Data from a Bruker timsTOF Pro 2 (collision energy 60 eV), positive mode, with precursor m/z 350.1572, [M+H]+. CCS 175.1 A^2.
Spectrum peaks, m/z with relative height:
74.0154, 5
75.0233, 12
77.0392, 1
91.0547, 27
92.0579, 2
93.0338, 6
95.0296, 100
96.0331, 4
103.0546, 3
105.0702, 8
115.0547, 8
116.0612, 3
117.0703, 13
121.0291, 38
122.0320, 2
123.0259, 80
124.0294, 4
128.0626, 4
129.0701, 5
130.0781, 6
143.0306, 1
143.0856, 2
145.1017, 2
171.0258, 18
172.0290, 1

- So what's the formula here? C19H21F2NO3
- Report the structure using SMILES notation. CC(CO)(CNC(=O)c1ccccc1OC(F)F)Cc1ccccc1
